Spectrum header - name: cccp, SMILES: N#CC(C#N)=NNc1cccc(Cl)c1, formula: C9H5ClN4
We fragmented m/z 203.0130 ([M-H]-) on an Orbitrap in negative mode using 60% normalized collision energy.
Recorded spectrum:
**> 30 %** 64.0063, 115.0300 [C7H3N2-]
**5–30 %** 65.0142, 65.9982, 131.0375, 151.0067 [C7H4ClN2-]
**≤ 5 %** 88.0190 [C6H2N-], 114.0348
